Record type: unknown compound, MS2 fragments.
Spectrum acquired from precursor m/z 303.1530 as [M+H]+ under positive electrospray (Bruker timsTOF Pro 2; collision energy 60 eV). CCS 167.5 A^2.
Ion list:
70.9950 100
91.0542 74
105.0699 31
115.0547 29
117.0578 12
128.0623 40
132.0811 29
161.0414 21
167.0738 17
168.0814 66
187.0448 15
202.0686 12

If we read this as [M+H]+, the neutral should be 303.1530 - 1.0073 = 302.1457 Da.
Taking C17H22N2OS from the 33 candidates at 10 ppm (+1.5 ppm error, RDBE 8).
Going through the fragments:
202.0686 C12H12NS+, loss of C5H11NO
187.0448 C11H9NS+, loss of C6H14NO
105.0699 C8H9+, loss of C9H14N2OS
91.0542 C7H7+, loss of C10H16N2OS; benzyl/tropylium
Candidate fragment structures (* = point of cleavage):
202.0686 *Cc1csc(CCc2ccccc2)n1
187.0448 *c1csc(CCc2ccccc2)n1
105.0699 *CCc1ccccc1
91.0542 *Cc1ccccc1
The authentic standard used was N-{[2-(2-phenylethyl)-1,3-thiazol-4-yl]methyl}oxan-4-amine, C17H22N2OS, SMILES c1ccc(CCc2nc(CNC3CCOCC3)cs2)cc1.
